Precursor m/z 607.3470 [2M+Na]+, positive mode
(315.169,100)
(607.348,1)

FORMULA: C16H24N2O3
FRAGMENTS: 315.169 C16H24N2NaO3+
INSTRUMENT: Bruker timsTOF Pro 2
COLLISION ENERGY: stepped 20/40/60 eV
CCS: 246.9
